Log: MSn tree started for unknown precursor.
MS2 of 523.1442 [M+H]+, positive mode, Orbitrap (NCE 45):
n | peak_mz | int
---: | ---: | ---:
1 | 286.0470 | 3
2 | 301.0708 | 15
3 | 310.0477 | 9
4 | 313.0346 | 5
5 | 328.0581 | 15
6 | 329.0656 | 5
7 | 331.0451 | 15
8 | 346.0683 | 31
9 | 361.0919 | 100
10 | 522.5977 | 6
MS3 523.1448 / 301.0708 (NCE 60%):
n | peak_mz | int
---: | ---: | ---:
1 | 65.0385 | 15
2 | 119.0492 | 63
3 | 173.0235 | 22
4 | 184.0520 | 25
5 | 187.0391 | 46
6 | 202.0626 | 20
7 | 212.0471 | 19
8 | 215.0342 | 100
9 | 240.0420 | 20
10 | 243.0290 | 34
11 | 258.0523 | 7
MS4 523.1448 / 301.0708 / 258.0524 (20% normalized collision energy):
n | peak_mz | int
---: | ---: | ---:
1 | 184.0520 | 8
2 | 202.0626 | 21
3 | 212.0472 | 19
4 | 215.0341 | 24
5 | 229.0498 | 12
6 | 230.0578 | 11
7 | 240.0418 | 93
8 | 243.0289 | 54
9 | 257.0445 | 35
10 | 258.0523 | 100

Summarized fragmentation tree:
C24H27O13+, minus C8H14O7 gives C16H13O6+, minus C2H3O gives C14H10O5+
Based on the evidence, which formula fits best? C24H26O13
Give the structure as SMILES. COc1c(OC2OC(CO)C(O)C(O)C2O)cc2occ(-c3cc(O)c(OC)cc3OC)c(=O)c2c1O
